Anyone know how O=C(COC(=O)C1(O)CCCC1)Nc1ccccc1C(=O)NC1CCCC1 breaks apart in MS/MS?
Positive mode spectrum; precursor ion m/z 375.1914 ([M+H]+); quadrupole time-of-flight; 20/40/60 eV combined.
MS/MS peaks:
290.103 56 C15H16NO5+
272.092 10 C15H14NO4+
263.139 6 C14H19N2O3+
245.128 3 C14H17N2O2+
178.050 100 C9H8NO3+
148.040 35 C8H6NO2+
132.045 44 C8H6NO+
130.029 2 C8H4NO+
120.045 16 C7H6NO+
95.050 21 C6H7O+
92.050 3 C6H6N+
86.096 48 C5H12N+
85.065 18 C5H9O+
77.038 4 C6H5+
69.070 2 C5H9+
67.054 11 C5H7+
